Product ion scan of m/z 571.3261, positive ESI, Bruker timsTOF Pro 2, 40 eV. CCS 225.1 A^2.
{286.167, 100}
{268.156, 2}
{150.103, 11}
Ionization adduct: [2M+H]+
Formula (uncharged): C15H19N5O
What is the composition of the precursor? C30H39N10O2+
MS2 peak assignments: 286.167 C15H20N5O+, 150.103 C8H12N3+
Index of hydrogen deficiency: 9
Enter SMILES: Cc1cncc(C(=O)NCCc2nnc3n2CCCC3)c1
